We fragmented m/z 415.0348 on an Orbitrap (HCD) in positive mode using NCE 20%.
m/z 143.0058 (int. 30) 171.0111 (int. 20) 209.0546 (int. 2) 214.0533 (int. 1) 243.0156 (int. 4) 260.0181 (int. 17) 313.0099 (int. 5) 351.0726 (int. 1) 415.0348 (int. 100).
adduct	[M+H]+
candidate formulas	C17H16ClFN2O3S2 (+0.1 ppm), C14H10F3N6O2PS (-0.1 ppm), C24H12FO2PS (-1.1 ppm), C18H11F4O5P (-1.2 ppm), C11H17ClFN6O2PS2 (+2.6 ppm); 156 CHNOPSFCl formulas within 5 ppm
formula	C17H16ClFN2O3S2
precursor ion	C17H17ClFN2O3S2+
fragments	243.0156 C10H9ClFN2S+, 171.0111 C7H7O3S+, 143.0058 C7H5ClF+
smiles	C1CN=C(SCc2c(F)cccc2Cl)N1S(=O)(=O)c1ccc(OC)cc1
